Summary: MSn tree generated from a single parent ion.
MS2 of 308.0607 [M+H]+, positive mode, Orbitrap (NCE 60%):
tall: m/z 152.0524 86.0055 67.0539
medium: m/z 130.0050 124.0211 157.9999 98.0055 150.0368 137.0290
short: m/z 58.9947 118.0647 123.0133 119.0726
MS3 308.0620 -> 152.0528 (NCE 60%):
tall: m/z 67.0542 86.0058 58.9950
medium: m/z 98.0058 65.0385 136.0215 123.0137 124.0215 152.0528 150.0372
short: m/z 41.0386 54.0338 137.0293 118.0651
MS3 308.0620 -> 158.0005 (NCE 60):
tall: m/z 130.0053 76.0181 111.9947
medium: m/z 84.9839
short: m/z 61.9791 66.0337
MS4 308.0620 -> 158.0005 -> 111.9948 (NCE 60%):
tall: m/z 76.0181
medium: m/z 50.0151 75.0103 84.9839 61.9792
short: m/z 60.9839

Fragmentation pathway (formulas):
C14H15ClN3OS+ -(C6H5ClN2O)-> C8H10NS+
FORMULA: C14H14ClN3OS
SMILES: O=C(NC1(c2nccs2)CCCC1)c1ncccc1Cl
